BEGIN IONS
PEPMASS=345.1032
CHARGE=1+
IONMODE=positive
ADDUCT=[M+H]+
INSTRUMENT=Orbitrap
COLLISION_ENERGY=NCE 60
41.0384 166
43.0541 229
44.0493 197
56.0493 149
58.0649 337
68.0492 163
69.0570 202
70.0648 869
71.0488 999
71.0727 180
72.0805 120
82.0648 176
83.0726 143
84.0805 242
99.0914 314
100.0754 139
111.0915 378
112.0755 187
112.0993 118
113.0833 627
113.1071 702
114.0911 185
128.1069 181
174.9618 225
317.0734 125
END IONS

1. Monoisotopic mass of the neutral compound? 344.0961
2. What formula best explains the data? C15H21ClN2O3S
3. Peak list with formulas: 113.1071 C6H13N2+, 71.0488 C4H7O+, 70.0648 C4H8N+
4. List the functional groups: tertiary amine; sulfonamide; benzene ring; aryl chloride
5. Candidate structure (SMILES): O=S(=O)(c1cccc(Cl)c1)N1CCCN(C2CCOC2)CC1
